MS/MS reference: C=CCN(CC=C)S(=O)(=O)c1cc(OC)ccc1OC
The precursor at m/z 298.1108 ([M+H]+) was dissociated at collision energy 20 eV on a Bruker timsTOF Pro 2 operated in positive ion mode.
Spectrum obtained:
idx|m/z|norm. int.
1|96.082|0.07
2|107.050|0.08
3|109.066|0.21
4|137.060|0.28
5|153.055|0.05
6|163.076|0.06
7|177.091|0.02
8|178.099|1.00
9|193.110|0.04
10|201.022|0.14
11|257.073|0.03
12|298.112|0.03
Collision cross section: 159.3
